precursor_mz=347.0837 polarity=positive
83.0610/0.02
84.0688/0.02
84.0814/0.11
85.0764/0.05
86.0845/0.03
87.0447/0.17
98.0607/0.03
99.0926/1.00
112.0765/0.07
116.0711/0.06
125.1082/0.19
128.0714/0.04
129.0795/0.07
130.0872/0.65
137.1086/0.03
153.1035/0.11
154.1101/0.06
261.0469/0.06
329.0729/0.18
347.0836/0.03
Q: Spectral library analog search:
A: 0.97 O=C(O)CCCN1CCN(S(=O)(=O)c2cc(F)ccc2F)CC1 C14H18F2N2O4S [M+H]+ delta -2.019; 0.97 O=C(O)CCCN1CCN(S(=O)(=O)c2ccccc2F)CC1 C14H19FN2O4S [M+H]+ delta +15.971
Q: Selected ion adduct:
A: [M+H]+
Q: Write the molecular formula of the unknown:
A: C14H19ClN2O4S
Q: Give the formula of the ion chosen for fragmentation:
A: C14H20ClN2O4S+
Q: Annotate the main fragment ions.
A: 329.0729 C14H18ClN2O3S+, 153.1035 C8H13N2O+, 130.0872 C6H12NO2+, 129.0795 C6H11NO2+, 125.1082 C7H13N2+, 99.0926 C5H11N2+, 87.0447 C4H7O2+, 84.0814 C5H10N+
Q: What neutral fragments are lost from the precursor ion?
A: H2O (water) to 329.0729
Q: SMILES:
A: c1cc(S(=O)(=O)N2CCN(CCCC(=O)O)CC2)ccc1Cl
Q: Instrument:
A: Bruker timsTOF Pro 2
Q: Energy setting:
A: 40 eV
Q: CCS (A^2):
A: 179.5
